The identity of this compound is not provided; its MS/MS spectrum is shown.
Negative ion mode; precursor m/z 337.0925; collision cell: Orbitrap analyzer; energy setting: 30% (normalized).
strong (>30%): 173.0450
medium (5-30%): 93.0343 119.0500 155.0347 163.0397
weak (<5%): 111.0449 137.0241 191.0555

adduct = [M-H]-
neutral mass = 338.1002
precursor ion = C16H17O8-
fragments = 173.0450 C7H9O5-; 163.0397 C9H7O3-; 155.0347 C7H7O4-; 137.0241 C7H5O3-; 119.0500 C8H7O-; 93.0343 C6H5O-
diagnostic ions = 191.0555 = quinate; 163.0397 = coumarate
formula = C16H18O8
rdbe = 8
class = Organooxygen compounds / Alcohols and polyols
np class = Shikimates and Phenylpropanoids; Phenylpropanoids (C6-C3); Cinnamic acids and derivatives
groups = carboxylic acid, ester, phenol, alcohol, benzene ring
smiles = O=C(C=Cc1ccc(O)cc1)OC1C(O)CC(O)(C(=O)O)CC1O
name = 4-p-Coumaroylquinic acid
reported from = Malus pumila, Malus domestica, among others
